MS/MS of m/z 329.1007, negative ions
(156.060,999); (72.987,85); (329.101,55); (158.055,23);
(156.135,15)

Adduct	[M-H]-
Candidate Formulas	C12H16F2N6OS (+1.6 ppm), C13H24ClFO4S (+3.6 ppm), C12H19FN6S2 (-5.1 ppm), C11H20F2N2O5S (+5.7 ppm), C14H25ClF2S2 (+7.7 ppm); 71 CHNOPSFCl formulas within 10 ppm
Formula	C12H16F2N6OS
Fragments	156.060 C6H10N3S-
Smiles	CC(C)Cc1nnc(NC(=O)Nc2cnn(CC(F)F)c2)s1
Instrument	Bruker timsTOF Pro 2
Collision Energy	stepped 20/40/60 eV
Ccs	182.7
